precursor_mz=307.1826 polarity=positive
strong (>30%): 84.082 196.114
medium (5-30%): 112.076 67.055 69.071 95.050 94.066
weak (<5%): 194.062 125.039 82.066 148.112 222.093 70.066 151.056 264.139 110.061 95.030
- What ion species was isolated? [M+H]+
- Possible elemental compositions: C14H24F2N2O3 (-0.6 ppm), C18H27O2P (+1.5 ppm), C17H23FN2O2 (+3.2 ppm), C9H22N8O4 (-3.5 ppm), C15H31O2PS (-9.5 ppm); 20 CHNOPSFCl formulas within 10 ppm
- Provide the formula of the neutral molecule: C17H23FN2O2
- Which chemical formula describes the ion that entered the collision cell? C17H24FN2O2+
- Annotated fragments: 196.114 C11H15FNO+, 112.076 C6H10NO+, 84.082 C5H10N+, 69.071 C5H9+, 67.055 C5H7+
- Can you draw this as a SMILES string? NC1CCCC1C(=O)N1CCC(Oc2ccc(F)cc2)CC1
- Can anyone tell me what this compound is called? 2-[4-(4-fluorophenoxy)piperidine-1-carbonyl]cyclopentan-1-amine
- MS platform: Bruker timsTOF Pro 2
- Collision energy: 40 eV
- Collision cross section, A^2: 179.5
